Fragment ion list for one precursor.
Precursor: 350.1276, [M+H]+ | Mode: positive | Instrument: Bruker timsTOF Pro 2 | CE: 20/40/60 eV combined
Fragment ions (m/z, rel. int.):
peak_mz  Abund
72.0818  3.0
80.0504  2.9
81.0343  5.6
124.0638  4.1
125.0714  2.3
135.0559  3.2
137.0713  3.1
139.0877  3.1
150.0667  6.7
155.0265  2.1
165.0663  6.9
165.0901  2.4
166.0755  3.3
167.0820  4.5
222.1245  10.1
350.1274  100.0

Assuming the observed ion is [M+H]+, M is 350.1276 - 1.0073 = 349.1203 Da.
82 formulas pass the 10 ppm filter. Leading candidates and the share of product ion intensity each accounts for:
C15H19N5O3S -1.5 ppm, 100%
C12H17F2N5O5 +1.6 ppm, 100%
C17H20ClN3O3 +2.9 ppm, 100%
Both C17H20ClN3O3 and C15H19N5O3S annotate the same product ions, yet the formula is C17H20ClN3O3 (+2.9 ppm, RDBE 9).
So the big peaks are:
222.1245 C11H16N3O2+, loss of C6H5ClO
167.0820 C8H11N2O2+, loss of C9H10ClNO
165.0663 C8H9N2O2+, loss of C9H12ClNO
150.0667 C7H8N3O+, loss of C10H13ClO2
139.0877 C7H11N2O+, loss of C10H10ClNO2
137.0713 C7H9N2O+, loss of C10H12ClNO2
135.0559 C7H7N2O+, loss of C10H14ClNO2
81.0343 C5H5O+, loss of C12H16ClN3O2
What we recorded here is 2-[(3aS,6aS)-5-[2-(2-chlorophenoxy)ethyl]-hexahydro-1H-furo[3,4-c]pyrrol-3a-yl]-5-methyl-1,3,4-oxadiazole, with formula C17H20ClN3O3 and SMILES Cc1nnc(C23COCC2CN(CCOc2ccccc2Cl)C3)o1.
